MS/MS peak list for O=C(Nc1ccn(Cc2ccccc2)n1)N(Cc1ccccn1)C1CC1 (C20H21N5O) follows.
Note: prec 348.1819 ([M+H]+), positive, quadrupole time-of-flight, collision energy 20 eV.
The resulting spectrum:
  91.0544 ... 81
  149.1080 ... 1000
  175.0873 ... 48
  200.0828 ... 410
Collision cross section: 186.4
